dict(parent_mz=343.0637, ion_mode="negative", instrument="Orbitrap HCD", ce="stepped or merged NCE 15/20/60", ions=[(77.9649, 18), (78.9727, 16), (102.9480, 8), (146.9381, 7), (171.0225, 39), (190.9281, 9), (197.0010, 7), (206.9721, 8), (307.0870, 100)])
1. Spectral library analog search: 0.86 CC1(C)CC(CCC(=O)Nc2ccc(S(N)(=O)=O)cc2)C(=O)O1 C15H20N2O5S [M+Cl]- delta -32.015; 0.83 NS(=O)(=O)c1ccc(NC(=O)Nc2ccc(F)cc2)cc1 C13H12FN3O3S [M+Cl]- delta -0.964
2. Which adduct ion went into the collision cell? [M+Cl]-
3. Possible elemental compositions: C13H16N4O3S (0.0 ppm), C14H22Cl2O3 (-1.0 ppm), C21H12N2O (-2.2 ppm); 27 CHNOPSFCl formulas within 5 ppm
4. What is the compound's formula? C13H16N4O3S
5. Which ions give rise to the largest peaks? 307.0870 C13H15N4O3S-, 78.9727 HNO2S-, 77.9649 NO2S-
6. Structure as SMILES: CCn1ncc(C(=O)Nc2ccc(S(N)(=O)=O)cc2)c1C
7. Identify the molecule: 1-ethyl-5-methyl-N-(4-sulfamoylphenyl)-1H-pyrazole-4-carboxamide
